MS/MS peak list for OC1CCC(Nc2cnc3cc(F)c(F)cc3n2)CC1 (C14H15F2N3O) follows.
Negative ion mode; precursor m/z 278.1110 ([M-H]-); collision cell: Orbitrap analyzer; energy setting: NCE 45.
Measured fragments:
mz,intensity
180.0371,100
206.0528,59
179.0420,19
278.1103,18
260.0998,8
153.0263,6
193.0576,5
